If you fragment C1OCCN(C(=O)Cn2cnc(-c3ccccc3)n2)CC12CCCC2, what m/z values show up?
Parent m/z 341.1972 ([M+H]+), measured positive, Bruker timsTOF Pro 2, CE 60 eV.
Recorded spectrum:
(168.1386 18) <C10H18NO+>
(158.0716 8) <C9H8N3+>
(154.1232 7) <C9H16NO+>
(146.0718 14) <C8H8N3+>
(131.0616 18)
(111.1049 7) <C7H13N+>
(108.0819 5) <C7H10N+>
(104.0504 70) <C7H6N+>
(100.0763 10) <C5H10NO+>
(95.0865 100) <C7H11+>
(93.0713 25) <C7H9+>
(91.0552 17) <C7H7+>
(88.0767 7) <C4H10NO+>
(86.0608 23) <C4H8NO+>
(81.0711 37) <C6H9+>
(79.0552 29) <C6H7+>
(77.0395 30) <C6H5+>
(74.0614 12) <C3H8NO+>
(72.0818 16) <C4H10N+>
(67.0558 7) <C5H7+>
Ion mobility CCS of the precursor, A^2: 189.2
